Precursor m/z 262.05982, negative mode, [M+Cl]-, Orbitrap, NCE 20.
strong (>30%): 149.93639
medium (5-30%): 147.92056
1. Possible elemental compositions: C7H15F2N3OS (+0.1 ppm), C9H13N3O4 (-0.8 ppm), C9H19ClFNS (-2.9 ppm)
2. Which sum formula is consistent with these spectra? C9H13N3O4
